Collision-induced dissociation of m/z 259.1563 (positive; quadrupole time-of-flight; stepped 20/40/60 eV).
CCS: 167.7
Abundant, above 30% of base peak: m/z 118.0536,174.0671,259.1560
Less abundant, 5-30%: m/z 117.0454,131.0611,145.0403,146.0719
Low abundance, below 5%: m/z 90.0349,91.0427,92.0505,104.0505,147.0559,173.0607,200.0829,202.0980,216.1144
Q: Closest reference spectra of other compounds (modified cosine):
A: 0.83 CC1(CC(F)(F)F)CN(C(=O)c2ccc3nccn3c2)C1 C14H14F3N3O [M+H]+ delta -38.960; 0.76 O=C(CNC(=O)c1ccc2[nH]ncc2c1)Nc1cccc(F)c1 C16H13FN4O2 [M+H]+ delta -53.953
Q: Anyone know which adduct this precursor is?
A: [M+H]+
Q: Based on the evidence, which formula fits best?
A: C14H18N4O
Q: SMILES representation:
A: CN(C)CC1CN(C(=O)c2cnc3cc[nH]c3c2)C1
